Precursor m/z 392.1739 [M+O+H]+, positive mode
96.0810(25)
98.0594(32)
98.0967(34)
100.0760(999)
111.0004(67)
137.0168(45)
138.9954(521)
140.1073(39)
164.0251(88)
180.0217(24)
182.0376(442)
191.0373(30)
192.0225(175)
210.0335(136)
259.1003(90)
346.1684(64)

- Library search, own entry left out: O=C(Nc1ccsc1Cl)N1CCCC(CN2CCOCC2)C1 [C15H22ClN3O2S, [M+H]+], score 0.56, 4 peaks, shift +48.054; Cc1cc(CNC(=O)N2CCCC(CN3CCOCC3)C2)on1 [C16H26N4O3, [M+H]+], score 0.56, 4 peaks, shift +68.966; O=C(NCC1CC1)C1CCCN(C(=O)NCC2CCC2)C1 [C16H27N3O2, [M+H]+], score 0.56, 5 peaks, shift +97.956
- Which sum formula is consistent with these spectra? C20H26ClN3O2
- Which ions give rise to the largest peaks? 346.1684 C19H25ClN3O+; 259.1003 C15H16ClN2+; 192.0225 C10H7ClNO+; 111.0004 C6H4Cl+; 100.0760 C5H10NO+
- Mass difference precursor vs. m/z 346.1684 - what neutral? CH2O2
- Structurally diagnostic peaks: 100.0760 = methylene-morpholinium
- SMILES: Clc1cccc(-c2nc(CN3CCCC(CN4CCOCC4)C3)co2)c1
- Proposed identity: 4-[(1-{[2-(3-chlorophenyl)-1,3-oxazol-4-yl]methyl}piperidin-3-yl)methyl]morpholine
- MS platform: Bruker timsTOF Pro 2
- Energy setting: 40 eV
- CCS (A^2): 192.3
